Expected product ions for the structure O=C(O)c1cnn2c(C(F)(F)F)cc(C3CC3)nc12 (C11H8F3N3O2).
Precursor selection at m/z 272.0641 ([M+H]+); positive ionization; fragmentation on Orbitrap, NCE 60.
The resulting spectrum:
mz,Relative intensity
129.0445,31
130.0523,50
152.0304,34
157.0632,33
179.0414,100
199.0476,67
206.0524,68
